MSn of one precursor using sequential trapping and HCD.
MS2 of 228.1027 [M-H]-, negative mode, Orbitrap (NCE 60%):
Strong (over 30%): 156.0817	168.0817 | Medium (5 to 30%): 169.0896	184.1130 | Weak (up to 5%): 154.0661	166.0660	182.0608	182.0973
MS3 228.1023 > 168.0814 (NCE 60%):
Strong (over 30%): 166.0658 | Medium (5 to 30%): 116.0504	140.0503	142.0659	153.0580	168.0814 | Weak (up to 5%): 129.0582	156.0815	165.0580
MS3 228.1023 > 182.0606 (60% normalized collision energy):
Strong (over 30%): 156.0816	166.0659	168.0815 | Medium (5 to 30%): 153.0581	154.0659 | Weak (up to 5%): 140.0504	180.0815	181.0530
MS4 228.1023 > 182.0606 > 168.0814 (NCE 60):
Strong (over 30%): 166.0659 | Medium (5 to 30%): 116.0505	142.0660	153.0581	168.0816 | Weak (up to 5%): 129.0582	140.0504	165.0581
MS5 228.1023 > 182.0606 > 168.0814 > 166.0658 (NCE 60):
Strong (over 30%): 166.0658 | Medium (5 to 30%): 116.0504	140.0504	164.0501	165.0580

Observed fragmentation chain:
C14H14NO2- -(C2H4O2)-> C12H10N-
C14H14NO2- -(C2H6O)-> C12H8NO-
1. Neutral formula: C14H15NO2
2. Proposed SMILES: O=C(O)CC1CCCc2c1[nH]c1ccccc21
3. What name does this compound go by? 2-(2,3,4,9-tetrahydro-1H-carbazol-1-yl)acetic acid
